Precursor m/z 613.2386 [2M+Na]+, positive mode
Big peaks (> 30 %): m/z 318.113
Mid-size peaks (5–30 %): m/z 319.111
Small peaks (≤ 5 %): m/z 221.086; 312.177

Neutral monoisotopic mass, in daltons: 295.1242. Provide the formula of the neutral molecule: C15H21NO3S. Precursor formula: C30H42N2NaO6S2+. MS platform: Bruker timsTOF Pro 2. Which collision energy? 20 eV. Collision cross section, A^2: 228.8.
